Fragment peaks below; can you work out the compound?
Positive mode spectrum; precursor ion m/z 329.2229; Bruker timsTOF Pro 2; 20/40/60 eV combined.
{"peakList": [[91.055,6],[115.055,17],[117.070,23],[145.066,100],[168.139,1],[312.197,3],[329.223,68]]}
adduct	[M+H]+
neutral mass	328.2151
precursor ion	C20H29N2O2+
fragments	312.197 C20H26NO2+, 145.066 C10H9O+, 117.070 C9H9+, 115.055 C9H7+, 91.055 C7H7+
neutral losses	H3N (ammonia) to 312.197
diagnostic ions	91.055 = benzyl/tropylium
formula	C20H28N2O2
rdbe	8
groups	amide; primary amine; benzene ring; piperidine
smiles	NC1CCOC(C2CCN(C(=O)c3ccc4c(c3)CCC4)CC2)C1
